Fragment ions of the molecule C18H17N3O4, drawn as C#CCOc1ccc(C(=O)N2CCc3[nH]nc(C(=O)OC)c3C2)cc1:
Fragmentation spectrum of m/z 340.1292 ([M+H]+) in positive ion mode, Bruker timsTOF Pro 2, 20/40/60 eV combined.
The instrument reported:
[159.0451,100],[340.1303,23],[131.0500,22],[121.0295,21],[103.0550,16],[77.0396,8]
CCS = 183.2
